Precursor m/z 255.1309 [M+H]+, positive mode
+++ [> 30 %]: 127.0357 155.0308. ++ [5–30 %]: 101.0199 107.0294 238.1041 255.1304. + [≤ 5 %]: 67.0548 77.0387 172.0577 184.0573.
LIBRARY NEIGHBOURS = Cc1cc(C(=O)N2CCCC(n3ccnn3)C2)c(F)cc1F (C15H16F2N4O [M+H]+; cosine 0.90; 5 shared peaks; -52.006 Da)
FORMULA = C13H16F2N2O
FRAGMENTS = 238.1041 C13H14F2NO+; 184.0573 C9H8F2NO+; 172.0577 C8H8F2NO+; 155.0308 C8H5F2O+; 127.0357 C7H5F2+; 107.0294 C7H4F+
RDBE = 6
SMILES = Cc1cc(F)c(C(=O)NCC2CC(N)C2)cc1F
INSTRUMENT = Bruker timsTOF Pro 2
COLLISION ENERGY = stepped 20/40/60 eV
CCS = 160.3
